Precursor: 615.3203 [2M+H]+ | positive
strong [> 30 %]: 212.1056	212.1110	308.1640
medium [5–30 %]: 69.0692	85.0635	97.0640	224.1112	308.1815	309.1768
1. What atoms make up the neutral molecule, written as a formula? C17H22FNO3
2. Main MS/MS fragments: 212.1056 C14H14NO+; 97.0640 C6H9O+; 69.0692 C5H9+
3. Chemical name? N-{5-fluoro-2-[(oxolan-2-yl)methoxy]phenyl}cyclopentanecarboxamide
4. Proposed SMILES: c1(F)ccc(OCC2CCCO2)c(NC(=O)C2CCCC2)c1
5. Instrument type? Bruker timsTOF Pro 2
6. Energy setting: 40 eV
7. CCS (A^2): 250.0
